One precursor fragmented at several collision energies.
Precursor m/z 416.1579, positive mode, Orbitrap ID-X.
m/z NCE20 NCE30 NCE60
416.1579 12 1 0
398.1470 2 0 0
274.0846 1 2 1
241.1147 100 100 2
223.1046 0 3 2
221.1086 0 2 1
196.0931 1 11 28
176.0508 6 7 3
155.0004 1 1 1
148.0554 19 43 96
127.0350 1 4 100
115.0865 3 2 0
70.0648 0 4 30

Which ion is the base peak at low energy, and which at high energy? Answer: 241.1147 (C12H15F2N2O+) and 127.0350 (C7H5F2+), respectively.
{"adduct": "[M+H]+", "fragments": "241.1147 C12H15F2N2O+, 196.0931 C11H12F2N+, 148.0554 C9H7FN+, 127.0350 C7H5F2+, 70.0648 C4H8N+", "formula": "C22H20F3N3O2", "smiles": "O=C(Cc1c[nH]c2ccc(F)cc12)NC1CCCN(Cc2ccc(F)cc2F)C1=O"}
